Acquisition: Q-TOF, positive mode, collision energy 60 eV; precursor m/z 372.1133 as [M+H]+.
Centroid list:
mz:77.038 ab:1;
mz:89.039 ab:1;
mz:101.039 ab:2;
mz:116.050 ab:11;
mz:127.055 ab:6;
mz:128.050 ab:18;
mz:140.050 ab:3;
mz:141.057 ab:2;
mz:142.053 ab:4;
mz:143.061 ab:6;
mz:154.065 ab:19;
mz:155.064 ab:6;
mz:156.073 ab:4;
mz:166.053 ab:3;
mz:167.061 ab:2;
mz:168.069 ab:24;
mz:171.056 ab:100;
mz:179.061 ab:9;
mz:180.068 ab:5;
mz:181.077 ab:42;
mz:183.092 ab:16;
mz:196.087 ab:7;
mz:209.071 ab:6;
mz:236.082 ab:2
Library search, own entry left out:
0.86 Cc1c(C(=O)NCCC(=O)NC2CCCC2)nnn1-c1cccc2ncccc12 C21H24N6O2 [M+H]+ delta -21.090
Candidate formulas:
C17H17N5O3S (+2.2 ppm), C10H19F5N3O4P (+7.2 ppm), C8H18ClF4N7O3 (-9.6 ppm); 114 CHNOPSFCl formulas within 10 ppm
Provide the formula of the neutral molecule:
C17H17N5O3S
PRECURSOR_FORMULA:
C17H18N5O3S+
Which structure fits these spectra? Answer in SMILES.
Cc1c(C(=O)NC2CCS(=O)(=O)C2)nnn1-c1cccc2ncccc12
Name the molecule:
N-(1,1-dioxo-1lambda6-thiolan-3-yl)-5-methyl-1-(quinolin-5-yl)-1H-1,2,3-triazole-4-carboxamide
